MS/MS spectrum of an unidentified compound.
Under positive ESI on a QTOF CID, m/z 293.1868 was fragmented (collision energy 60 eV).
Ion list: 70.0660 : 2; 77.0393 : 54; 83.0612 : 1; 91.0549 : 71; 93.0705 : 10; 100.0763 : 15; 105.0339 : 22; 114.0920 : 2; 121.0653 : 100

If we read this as [M+H]+, the neutral should be 293.1868 - 1.0073 = 292.1795 Da.
14 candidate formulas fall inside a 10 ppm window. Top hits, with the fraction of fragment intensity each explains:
C9H24N8OS +0.5 ppm, 11%
C16H24N2O3 +2.8 ppm, 100%
C14H21FN6 -5.6 ppm, 100%
C10H25N6O2P +6.4 ppm, 11%
C9H21FN8O2 +8.1 ppm, 11%
Peak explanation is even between C16H24N2O3 and C14H21FN6. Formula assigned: C16H24N2O3 (+2.8 ppm, RDBE 6).
Fragment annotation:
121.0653 C8H9O+, loss of C8H16N2O2
105.0339 C7H5O+, loss of C9H20N2O2
100.0763 C5H10NO+, loss of C11H15NO2; methylene-morpholinium
91.0549 C7H7+, loss of C9H18N2O3; benzyl/tropylium
77.0393 C6H5+, loss of C10H20N2O3; phenyl
Matched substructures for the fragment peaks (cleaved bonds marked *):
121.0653 *C(OC)c1ccccc1
105.0339 *OC(*)c1ccccc1
100.0763 *CN1CCOCC1
91.0549 *C(*)c1ccccc1
The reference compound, COC(C(=O)N(C)CCN1CCOCC1)c1ccccc1, has the formula C16H24N2O3.
